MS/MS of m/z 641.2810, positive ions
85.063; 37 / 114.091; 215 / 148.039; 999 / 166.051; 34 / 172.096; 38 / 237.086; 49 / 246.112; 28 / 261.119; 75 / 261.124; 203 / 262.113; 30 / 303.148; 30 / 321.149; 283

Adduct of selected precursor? [2M+H]+. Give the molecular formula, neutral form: C16H20N2O5. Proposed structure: NC(=O)c1cccc(C(=O)N(CCC(=O)O)CC2CCCO2)c1. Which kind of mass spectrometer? Bruker timsTOF Pro 2. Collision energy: 60 eV. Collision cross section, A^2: 236.9.
